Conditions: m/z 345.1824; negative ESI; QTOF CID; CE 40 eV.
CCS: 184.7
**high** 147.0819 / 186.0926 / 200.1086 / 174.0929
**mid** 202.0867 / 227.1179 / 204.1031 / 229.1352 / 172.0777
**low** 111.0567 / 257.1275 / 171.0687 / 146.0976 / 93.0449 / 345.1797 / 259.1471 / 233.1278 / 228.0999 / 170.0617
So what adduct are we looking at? [M-H]-. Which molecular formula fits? C19H26N2O4. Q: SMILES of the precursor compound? c1(C(=O)N2CCN(C(C)CC(=O)O)CC2)cccc2c1OCC2(C)C.
